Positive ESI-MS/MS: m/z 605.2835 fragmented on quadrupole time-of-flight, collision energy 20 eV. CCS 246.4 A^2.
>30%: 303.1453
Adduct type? [2M+H]+
Predicted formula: C15H18N4O3
Formula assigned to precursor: C30H37N8O6+
Interpreted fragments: 303.1453 C15H19N4O3+
